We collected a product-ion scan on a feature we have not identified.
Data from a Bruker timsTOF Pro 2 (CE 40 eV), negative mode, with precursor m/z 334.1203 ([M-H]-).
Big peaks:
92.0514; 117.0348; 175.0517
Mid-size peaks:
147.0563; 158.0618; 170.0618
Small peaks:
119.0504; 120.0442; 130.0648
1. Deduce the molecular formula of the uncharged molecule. C19H17N3O3
2. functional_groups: amide; benzene ring
3. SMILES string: c1cccc(-c2nc(C)c(C(=O)NCC(=O)Nc3ccccc3)o2)c1
